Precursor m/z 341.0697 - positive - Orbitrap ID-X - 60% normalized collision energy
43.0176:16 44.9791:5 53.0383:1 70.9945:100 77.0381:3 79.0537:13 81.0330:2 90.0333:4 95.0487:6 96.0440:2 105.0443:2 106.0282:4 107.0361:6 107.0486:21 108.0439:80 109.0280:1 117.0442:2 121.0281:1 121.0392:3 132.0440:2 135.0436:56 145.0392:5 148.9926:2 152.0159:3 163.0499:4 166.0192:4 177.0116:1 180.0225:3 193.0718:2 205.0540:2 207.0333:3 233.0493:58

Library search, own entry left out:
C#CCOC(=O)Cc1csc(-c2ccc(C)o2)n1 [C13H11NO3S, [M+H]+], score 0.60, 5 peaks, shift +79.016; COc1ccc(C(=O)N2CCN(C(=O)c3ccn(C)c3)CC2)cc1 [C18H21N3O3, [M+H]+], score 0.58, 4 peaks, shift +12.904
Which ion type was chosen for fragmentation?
[M+H]+
Formula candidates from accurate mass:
C10H19F3O5S2 (-0.5 ppm), C16H12N4O3S (-1.7 ppm), C24H8N2O (-3.6 ppm), C11H21ClF3O2PS (-4.8 ppm); 53 CHNOPSFCl formulas within 5 ppm
What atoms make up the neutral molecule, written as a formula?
C16H12N4O3S
Key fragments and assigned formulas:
233.0493 C10H9N4OS+, 135.0436 C8H7O2+, 107.0486 C7H7O+
SMILES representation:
Cc1occc1-c1nnc2sc(C3COc4ccccc4O3)nn12
